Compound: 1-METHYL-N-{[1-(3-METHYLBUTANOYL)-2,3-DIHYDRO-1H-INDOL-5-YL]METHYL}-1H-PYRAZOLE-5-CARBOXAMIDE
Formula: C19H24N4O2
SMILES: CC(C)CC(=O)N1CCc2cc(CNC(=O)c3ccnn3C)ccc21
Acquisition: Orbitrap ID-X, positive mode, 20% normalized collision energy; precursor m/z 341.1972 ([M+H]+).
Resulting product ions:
HIGH [>30%]: 216.138 [C14H18NO+], 204.138 [C13H18NO+], 132.080 [C9H10N+]
LOW [<5%]: 202.134 [C12H16N3+]
